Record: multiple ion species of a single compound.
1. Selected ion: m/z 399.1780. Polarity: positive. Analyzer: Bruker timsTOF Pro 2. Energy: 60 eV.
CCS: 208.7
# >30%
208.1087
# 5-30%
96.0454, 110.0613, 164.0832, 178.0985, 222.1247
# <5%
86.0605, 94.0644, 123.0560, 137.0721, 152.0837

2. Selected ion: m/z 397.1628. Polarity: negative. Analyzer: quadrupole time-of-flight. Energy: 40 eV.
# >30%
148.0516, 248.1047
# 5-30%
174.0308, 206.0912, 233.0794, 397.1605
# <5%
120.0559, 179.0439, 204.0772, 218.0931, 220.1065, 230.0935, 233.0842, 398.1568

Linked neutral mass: 398.1707 from 399.1780 as [M+H]+; 398.1701 from 397.1628 as [M-H]-
Question: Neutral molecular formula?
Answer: C19H22N6O4
Question: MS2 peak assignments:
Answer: from the [M-H]- precursor, 248.1047 C12H14N3O3-; 230.0935 C12H12N3O2-; 174.0308 C8H4N3O2-; 148.0516 C7H6N3O-
Question: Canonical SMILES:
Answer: Cc1nc(N2CCOCC2)[nH]c(=O)c1CCC(=O)Nc1ccc2[nH]c(=O)[nH]c2c1
